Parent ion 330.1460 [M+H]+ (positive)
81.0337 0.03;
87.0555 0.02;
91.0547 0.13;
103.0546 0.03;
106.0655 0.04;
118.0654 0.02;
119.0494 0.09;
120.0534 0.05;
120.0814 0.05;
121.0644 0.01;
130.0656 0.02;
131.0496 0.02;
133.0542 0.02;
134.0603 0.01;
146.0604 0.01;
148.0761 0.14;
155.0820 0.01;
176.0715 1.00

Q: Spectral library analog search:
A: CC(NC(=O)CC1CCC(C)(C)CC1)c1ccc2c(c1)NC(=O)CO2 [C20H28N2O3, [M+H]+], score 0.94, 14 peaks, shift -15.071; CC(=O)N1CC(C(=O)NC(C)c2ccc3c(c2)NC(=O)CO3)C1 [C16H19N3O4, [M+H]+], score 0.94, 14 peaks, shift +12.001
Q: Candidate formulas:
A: C15H24FN3S2 (-2.6 ppm), C9H21ClFN7O3 (+2.7 ppm), C17H19N3O4 (+3.5 ppm), C11H20N7O3P (+6.7 ppm), C14H29ClFNS2 (-8.1 ppm); 46 CHNOPSFCl formulas within 10 ppm
Q: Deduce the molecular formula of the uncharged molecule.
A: C17H19N3O4
Q: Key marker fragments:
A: 91.0547 = benzyl/tropylium
Q: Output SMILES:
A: CC(NC(=O)N(C)Cc1ccco1)c1ccc2c(c1)NC(=O)CO2
Q: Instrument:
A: Bruker timsTOF Pro 2
Q: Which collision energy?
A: stepped 20/40/60 eV
